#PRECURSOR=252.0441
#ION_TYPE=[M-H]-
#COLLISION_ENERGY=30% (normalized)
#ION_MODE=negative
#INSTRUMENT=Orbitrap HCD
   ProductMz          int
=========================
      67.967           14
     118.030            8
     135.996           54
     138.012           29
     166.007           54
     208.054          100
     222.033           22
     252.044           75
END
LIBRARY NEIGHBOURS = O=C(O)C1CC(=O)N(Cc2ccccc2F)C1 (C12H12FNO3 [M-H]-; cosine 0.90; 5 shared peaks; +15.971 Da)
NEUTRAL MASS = 253.0506
FORMULA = C12H12ClNO3
SMILES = O=C(O)C1CC(=O)N(Cc2ccc(Cl)cc2)C1
